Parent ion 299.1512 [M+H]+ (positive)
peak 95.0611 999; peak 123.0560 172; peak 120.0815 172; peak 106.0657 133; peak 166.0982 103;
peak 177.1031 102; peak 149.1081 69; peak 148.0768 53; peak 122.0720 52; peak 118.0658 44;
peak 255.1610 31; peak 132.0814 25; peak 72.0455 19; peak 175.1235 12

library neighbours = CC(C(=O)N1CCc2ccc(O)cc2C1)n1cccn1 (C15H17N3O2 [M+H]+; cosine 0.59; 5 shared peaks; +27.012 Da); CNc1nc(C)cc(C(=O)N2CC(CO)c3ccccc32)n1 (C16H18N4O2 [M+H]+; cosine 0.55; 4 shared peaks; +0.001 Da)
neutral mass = 298.1430
formula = C16H18N4O2
fragments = 177.1031 C10H13N2O+; 166.0982 C8H12N3O+; 149.1081 C9H13N2+; 148.0768 C9H10NO+; 123.0560 C6H7N2O+; 120.0815 C8H10N+; 106.0657 C7H8N+; 95.0611 C5H7N2+
smiles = C1(=O)CN(C(=O)Cc2cc(C)[nH]n2)CCN1c1ccccc1
instrument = Bruker timsTOF Pro 2
collision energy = 40 eV
ccs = 172.7
